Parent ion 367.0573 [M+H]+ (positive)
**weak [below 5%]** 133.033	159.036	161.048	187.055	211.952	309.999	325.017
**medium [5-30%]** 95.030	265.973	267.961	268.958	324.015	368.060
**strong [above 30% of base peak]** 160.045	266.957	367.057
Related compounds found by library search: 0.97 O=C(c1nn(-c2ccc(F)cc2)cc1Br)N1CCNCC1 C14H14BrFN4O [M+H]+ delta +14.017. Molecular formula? C15H16BrFN4O. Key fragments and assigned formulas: 324.015 C13H12BrFN3O+; 266.957 C10H5BrFN2O+; 265.973 C10H6BrFN3+; 160.045 C9H5FN2+; 95.030 C6H4F+. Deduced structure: O=C(c1nn(-c2ccc(F)cc2)cc1Br)N1CCCNCC1. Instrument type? Bruker timsTOF Pro 2. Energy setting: 20/40/60 eV combined. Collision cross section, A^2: 178.5.
